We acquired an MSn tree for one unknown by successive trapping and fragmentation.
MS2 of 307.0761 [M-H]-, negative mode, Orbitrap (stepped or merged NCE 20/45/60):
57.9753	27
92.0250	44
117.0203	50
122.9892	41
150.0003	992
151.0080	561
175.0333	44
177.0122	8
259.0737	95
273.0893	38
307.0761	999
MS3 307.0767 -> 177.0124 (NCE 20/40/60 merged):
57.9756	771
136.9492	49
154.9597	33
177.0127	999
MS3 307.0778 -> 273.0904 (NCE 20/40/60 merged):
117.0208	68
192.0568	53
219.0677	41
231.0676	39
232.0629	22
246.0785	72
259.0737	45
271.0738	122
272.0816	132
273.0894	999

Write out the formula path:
C15H11N6S- -(H2S)-> C15H9N6-
- Candidate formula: C15H12N6S
- Assigned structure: Cc1nc2ccccc2nc1CSc1ncnc2nc[nH]c12
